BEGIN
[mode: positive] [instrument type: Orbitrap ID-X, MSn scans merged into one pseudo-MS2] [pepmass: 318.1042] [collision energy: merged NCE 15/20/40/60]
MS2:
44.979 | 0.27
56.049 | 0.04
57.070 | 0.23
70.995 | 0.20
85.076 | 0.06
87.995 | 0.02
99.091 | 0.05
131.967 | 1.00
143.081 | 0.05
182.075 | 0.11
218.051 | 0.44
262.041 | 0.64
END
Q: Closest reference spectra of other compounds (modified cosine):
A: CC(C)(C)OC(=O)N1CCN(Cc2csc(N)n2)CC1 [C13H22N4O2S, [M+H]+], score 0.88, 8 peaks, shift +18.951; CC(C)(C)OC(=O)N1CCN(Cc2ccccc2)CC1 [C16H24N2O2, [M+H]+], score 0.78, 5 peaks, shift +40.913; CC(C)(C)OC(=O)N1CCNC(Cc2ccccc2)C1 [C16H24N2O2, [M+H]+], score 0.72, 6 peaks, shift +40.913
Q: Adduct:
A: [M+H]+
Q: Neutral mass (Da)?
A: 317.0965
Q: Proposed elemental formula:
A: C13H20ClN3O2S
Q: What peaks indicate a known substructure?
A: 57.070 = butyl cation
Q: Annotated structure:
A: CC(C)(C)OC(=O)N1CCN(Cc2cnc(Cl)s2)CC1
